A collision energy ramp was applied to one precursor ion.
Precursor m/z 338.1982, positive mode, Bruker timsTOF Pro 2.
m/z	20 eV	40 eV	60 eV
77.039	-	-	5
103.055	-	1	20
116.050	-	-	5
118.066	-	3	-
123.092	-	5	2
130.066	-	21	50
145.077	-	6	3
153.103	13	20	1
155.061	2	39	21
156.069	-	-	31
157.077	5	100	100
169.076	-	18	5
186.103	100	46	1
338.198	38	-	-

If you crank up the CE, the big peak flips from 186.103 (C11H12N3+) to 157.077 (C10H9N2+).
Adduct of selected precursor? [M+H]+. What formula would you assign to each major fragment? 186.103 C11H12N3+; 169.076 C11H9N2+; 157.077 C10H9N2+; 156.069 C10H8N2+; 155.061 C10H7N2+; 153.103 C8H13N2O+; 130.066 C9H8N+; 103.055 C8H7+. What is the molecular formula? C19H23N5O. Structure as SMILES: Cn1nccc1C1OCCC1CNCc1ccccc1-n1ccnc1.
